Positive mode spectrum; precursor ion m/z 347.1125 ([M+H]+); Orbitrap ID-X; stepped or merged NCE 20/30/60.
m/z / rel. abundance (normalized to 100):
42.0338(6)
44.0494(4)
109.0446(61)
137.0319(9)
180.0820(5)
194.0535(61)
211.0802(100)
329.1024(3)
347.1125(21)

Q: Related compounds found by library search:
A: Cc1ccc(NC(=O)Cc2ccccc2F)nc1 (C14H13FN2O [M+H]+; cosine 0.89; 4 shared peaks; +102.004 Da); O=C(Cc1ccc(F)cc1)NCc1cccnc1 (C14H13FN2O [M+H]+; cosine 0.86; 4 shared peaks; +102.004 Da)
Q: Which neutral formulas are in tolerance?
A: C14H14F4N4O2 (-0.2 ppm), C19H17ClF2N2 (+1.1 ppm), C17H16F2N4S (-3.3 ppm), C11H24ClFN4OS2 (-3.4 ppm); 49 CHNOPSFCl formulas within 5 ppm
Q: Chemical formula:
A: C14H14F4N4O2
Q: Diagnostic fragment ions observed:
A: 109.0446 = fluorobenzyl
Q: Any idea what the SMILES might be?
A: C(Cn1nc(C(F)(F)F)n(C)c1=O)NC(=O)Cc1ccc(F)cc1
